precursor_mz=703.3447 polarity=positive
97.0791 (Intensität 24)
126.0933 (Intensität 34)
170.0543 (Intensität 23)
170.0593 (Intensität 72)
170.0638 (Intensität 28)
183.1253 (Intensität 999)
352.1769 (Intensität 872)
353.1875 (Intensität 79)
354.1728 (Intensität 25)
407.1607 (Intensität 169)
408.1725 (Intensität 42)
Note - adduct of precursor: [2M+H]+. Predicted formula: C19H21N5O2. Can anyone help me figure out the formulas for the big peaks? 352.1769 C19H22N5O2+, 183.1253 C8H15N4O+, 170.0593 C11H8NO+. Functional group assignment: amide, methoxy, benzene ring, pyrrolidine. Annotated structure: COC1CN(C(=O)c2c[nH]cc2-c2ccccc2)CC1c1cn(C)nn1. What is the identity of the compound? 4-[(3S,4S)-4-methoxy-1-(4-phenyl-1H-pyrrole-3-carbonyl)pyrrolidin-3-yl]-1-methyl-1H-1,2,3-triazole. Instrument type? Bruker timsTOF Pro 2. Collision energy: stepped 20/40/60 eV. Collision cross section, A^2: 266.2.
